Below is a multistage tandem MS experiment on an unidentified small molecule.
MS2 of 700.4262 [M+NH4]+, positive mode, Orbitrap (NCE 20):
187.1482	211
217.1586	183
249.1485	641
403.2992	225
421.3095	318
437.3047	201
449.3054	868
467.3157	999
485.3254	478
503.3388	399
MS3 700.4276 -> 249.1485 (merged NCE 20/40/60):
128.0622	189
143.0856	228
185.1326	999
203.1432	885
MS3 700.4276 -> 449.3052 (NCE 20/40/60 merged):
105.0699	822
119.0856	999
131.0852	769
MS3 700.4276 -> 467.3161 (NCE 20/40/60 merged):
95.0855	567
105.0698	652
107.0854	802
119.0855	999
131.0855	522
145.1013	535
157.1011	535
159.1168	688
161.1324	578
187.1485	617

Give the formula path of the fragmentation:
C36H62NO12+ -(C21H41NO9)-> C15H21O3+
C36H62NO12+ -(C6H21NO9)-> C30H41O3+
C36H62NO12+ -(C6H19NO8)-> C30H43O4+
formula	C36H58O12
name	Combreglucoside
smiles	O1C(CO)C(O)C(O)C(O)C1OC(=O)C12CCC(C)(C)C(O)C1C1=CCC3C4(C)CC(O)C(O)C(C)(CO)C4C(O)CC3(C)C1(C)CC2
